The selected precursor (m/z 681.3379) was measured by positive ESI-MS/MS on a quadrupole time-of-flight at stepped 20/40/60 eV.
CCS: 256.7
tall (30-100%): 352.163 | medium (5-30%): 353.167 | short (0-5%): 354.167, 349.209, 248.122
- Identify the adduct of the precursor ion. [2M+Na]+
- What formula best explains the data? C18H23N3O3
- Fragment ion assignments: 352.163 C18H23N3NaO3+
